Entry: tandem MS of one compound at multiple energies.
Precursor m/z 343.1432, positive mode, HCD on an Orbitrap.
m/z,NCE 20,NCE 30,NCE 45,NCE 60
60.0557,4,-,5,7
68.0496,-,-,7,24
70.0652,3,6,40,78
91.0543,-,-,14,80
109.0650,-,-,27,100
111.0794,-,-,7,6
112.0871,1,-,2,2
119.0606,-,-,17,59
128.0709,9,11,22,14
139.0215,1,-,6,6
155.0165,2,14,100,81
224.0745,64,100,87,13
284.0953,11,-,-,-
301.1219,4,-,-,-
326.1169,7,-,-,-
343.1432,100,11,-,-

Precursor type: [M+H]+
Annotate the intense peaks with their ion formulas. 284.0953 C13H18NO4S+, 224.0745 C11H14NO2S+, 155.0165 C7H7O2S+, 128.0709 C6H10NO2+, 119.0606 C7H7N2+, 91.0543 C7H7+, 70.0652 C4H8N+, 68.0496 C4H6N+
Q: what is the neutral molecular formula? C14H22N4O4S
Proposed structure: O=S(=O)(NC(CCCN=C(N)N)C(=O)OC)c1ccc(C)cc1
Substance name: Tame
